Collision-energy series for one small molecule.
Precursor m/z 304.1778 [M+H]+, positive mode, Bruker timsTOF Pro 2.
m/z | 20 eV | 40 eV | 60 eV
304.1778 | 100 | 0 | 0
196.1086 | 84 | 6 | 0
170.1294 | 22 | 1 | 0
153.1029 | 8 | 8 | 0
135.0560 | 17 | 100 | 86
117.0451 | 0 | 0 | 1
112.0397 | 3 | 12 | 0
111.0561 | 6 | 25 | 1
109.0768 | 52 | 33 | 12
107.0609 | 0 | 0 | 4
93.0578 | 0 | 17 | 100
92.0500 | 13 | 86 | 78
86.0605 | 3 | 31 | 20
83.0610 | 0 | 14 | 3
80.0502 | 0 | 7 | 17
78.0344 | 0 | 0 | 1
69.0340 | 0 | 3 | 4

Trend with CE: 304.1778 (C15H22N5O2+) dominant early, 93.0578 (C6H7N+) dominant late.
Dominant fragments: 196.1086 C9H14N3O2+; 170.1294 C8H16N3O+; 135.0560 C7H7N2O+; 111.0561 C5H7N2O+; 109.0768 C6H9N2+; 93.0578 C6H7N+; 92.0500 C6H6N+; 86.0605 C4H8NO+
Top-ranked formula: C15H21N5O2
What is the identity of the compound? 3-{3-[3-(propan-2-yl)-1,2,4-oxadiazol-5-yl]propyl}-1-[(pyridin-3-yl)methyl]urea
Enter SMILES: CC(C)c1noc(CCCNC(=O)NCc2cccnc2)n1
